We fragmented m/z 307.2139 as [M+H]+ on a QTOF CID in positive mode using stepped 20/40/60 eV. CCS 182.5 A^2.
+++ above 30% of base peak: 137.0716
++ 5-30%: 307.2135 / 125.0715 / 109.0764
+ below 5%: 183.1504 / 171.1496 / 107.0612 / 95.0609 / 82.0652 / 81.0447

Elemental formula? C16H26N4O2
Structural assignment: CC(C)(C)C(=O)N1CCN(Cc2cnc3n2CCOC3)CC1
